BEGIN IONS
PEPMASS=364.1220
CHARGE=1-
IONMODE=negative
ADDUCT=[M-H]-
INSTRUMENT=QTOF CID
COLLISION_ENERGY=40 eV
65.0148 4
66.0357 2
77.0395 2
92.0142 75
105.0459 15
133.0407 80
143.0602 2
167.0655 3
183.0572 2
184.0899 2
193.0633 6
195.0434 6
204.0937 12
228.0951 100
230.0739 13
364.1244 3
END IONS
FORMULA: C19H16FN5O2
NAME: N-[4-(3,5-dimethyl-1H-pyrazol-1-yl)-3-fluorophenyl]-5-(furan-2-yl)-1H-pyrazole-3-carboxamide
SMILES: Cc1cc(C)n(-c2ccc(NC(=O)c3cc(-c4ccco4)[nH]n3)cc2F)n1
